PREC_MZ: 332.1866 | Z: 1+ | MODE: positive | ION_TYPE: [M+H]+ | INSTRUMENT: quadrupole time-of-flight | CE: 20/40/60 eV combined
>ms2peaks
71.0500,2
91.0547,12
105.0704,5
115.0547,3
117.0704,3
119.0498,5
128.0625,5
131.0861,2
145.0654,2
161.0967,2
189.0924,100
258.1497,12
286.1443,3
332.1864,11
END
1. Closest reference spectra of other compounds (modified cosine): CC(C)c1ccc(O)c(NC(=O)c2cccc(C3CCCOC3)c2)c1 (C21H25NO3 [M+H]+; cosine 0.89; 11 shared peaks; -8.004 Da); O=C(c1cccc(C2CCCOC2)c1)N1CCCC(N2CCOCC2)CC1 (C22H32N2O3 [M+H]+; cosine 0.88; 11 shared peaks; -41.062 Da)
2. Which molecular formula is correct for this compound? C19H25NO4
3. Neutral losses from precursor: C2H6O (ethanol) to 286.1443
4. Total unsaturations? 8
5. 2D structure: CCOC(=O)C1CCCN1C(=O)c1cccc(C2CCCOC2)c1
